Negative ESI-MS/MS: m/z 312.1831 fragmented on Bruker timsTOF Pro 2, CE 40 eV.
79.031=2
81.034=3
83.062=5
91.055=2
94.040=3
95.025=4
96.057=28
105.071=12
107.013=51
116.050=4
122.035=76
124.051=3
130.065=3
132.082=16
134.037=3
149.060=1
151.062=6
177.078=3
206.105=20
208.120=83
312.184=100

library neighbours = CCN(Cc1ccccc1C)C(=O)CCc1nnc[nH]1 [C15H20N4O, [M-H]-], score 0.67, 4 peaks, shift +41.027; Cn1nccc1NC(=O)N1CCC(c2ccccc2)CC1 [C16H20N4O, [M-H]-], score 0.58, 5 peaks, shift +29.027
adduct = [M-H]-
formula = C17H23N5O
precursor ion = C17H22N5O-
fragments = 208.120 C9H14N5O-; 206.105 C9H12N5O-; 122.035 C5H4N3O-; 107.013 C4HN3O-; 96.057 C4H6N3-
rdbe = 9
smiles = Cc1ccccc1CN1CCN(C(=O)Nc2ccnn2C)CC1
